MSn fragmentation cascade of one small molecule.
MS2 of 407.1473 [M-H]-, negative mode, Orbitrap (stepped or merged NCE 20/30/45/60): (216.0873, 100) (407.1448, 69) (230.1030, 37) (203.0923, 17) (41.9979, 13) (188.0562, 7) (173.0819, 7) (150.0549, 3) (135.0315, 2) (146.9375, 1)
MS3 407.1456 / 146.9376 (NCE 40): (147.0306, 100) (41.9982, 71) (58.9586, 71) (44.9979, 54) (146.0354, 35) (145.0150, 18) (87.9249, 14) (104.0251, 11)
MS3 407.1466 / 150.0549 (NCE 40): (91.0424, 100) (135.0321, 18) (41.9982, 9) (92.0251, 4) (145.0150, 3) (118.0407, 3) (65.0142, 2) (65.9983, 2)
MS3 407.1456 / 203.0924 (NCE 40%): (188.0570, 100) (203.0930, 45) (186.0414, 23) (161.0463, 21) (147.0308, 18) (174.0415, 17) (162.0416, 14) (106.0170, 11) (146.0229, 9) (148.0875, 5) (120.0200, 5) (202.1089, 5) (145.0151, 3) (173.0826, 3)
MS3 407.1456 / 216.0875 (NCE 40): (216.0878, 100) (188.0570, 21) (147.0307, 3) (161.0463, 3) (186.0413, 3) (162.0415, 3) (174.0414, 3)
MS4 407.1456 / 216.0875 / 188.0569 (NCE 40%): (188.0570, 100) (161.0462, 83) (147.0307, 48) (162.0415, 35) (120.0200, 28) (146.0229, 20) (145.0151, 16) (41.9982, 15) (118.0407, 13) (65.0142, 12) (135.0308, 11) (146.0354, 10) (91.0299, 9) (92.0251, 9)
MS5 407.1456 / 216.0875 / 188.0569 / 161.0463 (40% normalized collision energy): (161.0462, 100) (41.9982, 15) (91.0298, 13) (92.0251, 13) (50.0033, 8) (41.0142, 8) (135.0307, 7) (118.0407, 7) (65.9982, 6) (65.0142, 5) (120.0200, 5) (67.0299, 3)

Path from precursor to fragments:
C20H19N6O4-, minus C10H9NO3 gives C10H10N5O-, minus C2H4 gives C8H6N5O-, minus CHN gives C7H5N4O-
{"formula": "C20H20N6O4", "smiles": "COC(=O)c1ccc(NC(=O)Cn2cnc3nc(N4CCCC4)ncc3c2=O)cc1"}
